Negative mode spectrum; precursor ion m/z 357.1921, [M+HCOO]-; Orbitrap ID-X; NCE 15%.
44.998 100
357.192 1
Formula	C18H24N4O
Precursor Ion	C19H25N4O3-
Rdbe	9
Groups	urea, benzene ring, pyrazole
Smiles	Cn1nccc1-c1ccc(CCNC(=O)NC2CCCC2)cc1
Name	3-cyclopentyl-1-{2-[4-(1-methyl-1H-pyrazol-5-yl)phenyl]ethyl}urea
